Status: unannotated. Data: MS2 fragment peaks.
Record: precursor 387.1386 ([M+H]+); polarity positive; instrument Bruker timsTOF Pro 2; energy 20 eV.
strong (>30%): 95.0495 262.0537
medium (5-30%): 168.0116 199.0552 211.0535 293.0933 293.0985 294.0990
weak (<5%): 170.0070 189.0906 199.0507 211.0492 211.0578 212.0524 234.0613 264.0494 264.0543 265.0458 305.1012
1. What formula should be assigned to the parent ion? C20H23N2O4S+
2. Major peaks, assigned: 262.0537 C13H12NO3S+, 168.0116 C7H6NO2S+, 95.0495 C6H7O+
3. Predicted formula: C20H22N2O4S
4. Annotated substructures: amide, furan, thiophene
5. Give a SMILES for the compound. Cc1ccc(CN(C)C(=O)c2ccc(C(=O)N(C)Cc3ccc(C)o3)s2)o1
